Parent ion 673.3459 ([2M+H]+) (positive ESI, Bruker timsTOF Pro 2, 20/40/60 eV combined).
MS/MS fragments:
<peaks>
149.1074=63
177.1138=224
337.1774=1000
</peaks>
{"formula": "C18H20N6O", "fragments": "337.1774 C18H21N6O+, 177.1138 C9H13N4+", "groups": "tertiary amine; benzene ring", "smiles": "Cc1ccc(-c2noc(CN3CCn4c(nnc4C4CC4)C3)n2)cc1"}
